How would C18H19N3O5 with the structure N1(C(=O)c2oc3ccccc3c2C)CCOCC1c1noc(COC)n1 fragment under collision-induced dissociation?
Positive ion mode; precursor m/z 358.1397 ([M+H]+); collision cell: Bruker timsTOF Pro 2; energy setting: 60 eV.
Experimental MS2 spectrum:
77.0387:22[C6H5+] 102.0465:3[C8H6+] 103.0545:70[C8H7+] 115.0547:10[C9H7+] 131.0496:11[C9H7O+] 159.0448:100[C10H7O2+]
